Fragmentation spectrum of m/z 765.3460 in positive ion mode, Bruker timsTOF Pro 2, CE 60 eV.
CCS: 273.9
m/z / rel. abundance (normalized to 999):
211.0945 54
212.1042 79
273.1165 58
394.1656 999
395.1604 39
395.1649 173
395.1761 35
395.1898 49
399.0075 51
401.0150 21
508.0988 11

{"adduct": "[2M+Na]+", "formula": "C19H25N5OS", "precursor_ion": "C38H50N10NaO2S2+", "fragments": "273.1165 C14H17N4S+; 212.1042 C12H15NNaO+", "smiles": "Cc1nsc(N2CCN(C(C(=O)N3CCCC3)c3ccccc3)CC2)n1"}
